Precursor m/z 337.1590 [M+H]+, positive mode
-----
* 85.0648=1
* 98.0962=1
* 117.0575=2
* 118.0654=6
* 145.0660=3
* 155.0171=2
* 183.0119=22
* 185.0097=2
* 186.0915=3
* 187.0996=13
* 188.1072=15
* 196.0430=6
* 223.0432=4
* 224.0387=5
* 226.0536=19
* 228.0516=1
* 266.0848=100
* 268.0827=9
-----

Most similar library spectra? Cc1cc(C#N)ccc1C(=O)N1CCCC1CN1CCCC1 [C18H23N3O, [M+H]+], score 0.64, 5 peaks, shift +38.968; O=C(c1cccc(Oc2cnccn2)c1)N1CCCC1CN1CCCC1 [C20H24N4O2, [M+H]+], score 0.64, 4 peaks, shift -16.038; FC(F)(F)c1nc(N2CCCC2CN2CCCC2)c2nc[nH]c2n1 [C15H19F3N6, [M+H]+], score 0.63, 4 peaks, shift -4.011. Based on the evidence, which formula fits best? C17H24N2O3S. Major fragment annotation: 266.0848 C13H16NO3S+, 226.0536 C10H12NO3S+, 188.1072 C12H14NO+, 187.0996 C12H13NO+, 183.0119 C8H7O3S+. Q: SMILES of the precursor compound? CN(CCN(C(=O)c1cccc(S(C)(=O)=O)c1)C1CC1)C1CC1. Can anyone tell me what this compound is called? N-cyclopropyl-N-{2-[cyclopropyl(methyl)amino]ethyl}-3-methanesulfonylbenzamide. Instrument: Bruker timsTOF Pro 2. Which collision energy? 40 eV. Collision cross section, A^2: 182.6.
